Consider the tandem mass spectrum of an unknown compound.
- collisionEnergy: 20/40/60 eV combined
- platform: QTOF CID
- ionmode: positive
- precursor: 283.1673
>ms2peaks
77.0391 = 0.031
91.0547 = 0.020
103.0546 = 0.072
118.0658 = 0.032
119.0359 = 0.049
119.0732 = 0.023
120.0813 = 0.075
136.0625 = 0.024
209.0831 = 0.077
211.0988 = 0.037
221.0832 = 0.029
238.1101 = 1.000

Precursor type [M+H]+; M(neutral) = 283.1673 - 1.0073 = 282.1600 Da.
18 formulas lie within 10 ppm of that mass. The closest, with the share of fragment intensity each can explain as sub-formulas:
C12H27FN2S2 +0.2 ppm, 70%
C15H18N6 +2.6 ppm, 98%
C11H23FN2O5 +3.3 ppm, 76%
C12H22N6S -9.4 ppm, 22%
Since C15H18N6 explains more fragment intensity than any rival, it was chosen (+2.6 ppm, RDBE 10).
Annotated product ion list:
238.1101 C13H12N5+, loss of dimethylamine or ethylamine (C2H7N)
120.0813 C8H10N+, loss of C7H9N5
119.0359 C5H3N4+, loss of C10H16N2
118.0658 C8H8N+, loss of C7H11N5
103.0546 C8H7+, loss of C7H12N6
Portions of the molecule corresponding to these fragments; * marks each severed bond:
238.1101 *C(CNc1ncnc2[nH]ncc12)c1ccccc1
119.0359 *c1ncnc2[nH]ncc12
103.0546 *CC(*)c1ccccc1
Thus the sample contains N-[2-(dimethylamino)-2-phenylethyl]-1H-pyrazolo[3,4-d]pyrimidin-4-amine (C15H18N6), drawn as CN(C)C(CNc1ncnc2[nH]ncc12)c1ccccc1.
